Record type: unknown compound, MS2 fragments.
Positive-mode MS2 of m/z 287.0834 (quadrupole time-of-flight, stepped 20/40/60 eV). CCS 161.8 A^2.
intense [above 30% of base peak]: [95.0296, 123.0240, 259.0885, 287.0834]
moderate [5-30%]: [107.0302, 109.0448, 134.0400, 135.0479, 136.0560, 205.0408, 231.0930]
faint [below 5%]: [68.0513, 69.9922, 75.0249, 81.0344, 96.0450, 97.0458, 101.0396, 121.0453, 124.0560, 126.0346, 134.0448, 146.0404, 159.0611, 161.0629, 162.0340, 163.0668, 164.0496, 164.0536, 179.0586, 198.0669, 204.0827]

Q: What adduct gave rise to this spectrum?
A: [M+H-NH3]+
Q: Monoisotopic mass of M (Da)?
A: 303.1019
Q: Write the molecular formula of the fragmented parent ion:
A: C15H12FN2O3+
Q: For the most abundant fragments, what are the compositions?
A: 259.0885 C14H12FN2O2+, 205.0408 C10H6FN2O2+, 136.0560 C8H7FN+, 109.0448 C7H6F+, 95.0296 C6H4F+
Q: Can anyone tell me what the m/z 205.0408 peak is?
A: C10H6FN2O2+
Q: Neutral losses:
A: CO (carbon monoxide) to 259.0885
Q: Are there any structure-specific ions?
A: 109.0448 = fluorobenzyl
Q: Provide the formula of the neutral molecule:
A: C15H14FN3O3
Q: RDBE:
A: 10
Q: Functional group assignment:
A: amide, benzene ring, aryl fluoride
Q: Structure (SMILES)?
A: NC(=O)C1CCC1C(=O)Nc1cc(-c2cccc(F)c2)on1
